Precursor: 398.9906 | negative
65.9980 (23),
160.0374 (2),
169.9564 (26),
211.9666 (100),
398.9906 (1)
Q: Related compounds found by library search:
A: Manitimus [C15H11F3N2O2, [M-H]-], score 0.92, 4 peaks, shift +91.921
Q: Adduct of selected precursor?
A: [M-H]-
Q: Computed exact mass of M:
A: 399.9993
Q: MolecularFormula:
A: C17H9Cl2F3N2O2
Q: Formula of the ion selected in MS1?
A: C17H8Cl2F3N2O2-
Q: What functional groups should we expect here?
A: amide, nitrile, benzene ring, trifluoromethyl, aryl chloride
Q: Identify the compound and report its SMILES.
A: N#CC(C(=O)Nc1ccc(C(F)(F)F)cc1)=C(O)c1cc(Cl)cc(Cl)c1
Q: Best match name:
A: TPC2-A1-N
Q: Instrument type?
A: Orbitrap ID-X
Q: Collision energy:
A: NCE 45
